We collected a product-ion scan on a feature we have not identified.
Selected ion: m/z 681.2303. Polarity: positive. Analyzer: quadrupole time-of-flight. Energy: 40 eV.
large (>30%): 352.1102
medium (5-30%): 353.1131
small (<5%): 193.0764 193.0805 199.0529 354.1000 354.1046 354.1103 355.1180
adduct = [2M+Na]+
formula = C17H19N3O2S
rdbe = 10
groups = amide, benzene ring, thiazole
name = 2-(1,2-benzoxazol-3-yl)-N-[2-(4,5-dimethyl-1,3-thiazol-2-yl)propan-2-yl]acetamide
smiles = Cc1nc(C(C)(C)NC(=O)Cc2noc3ccccc23)sc1C
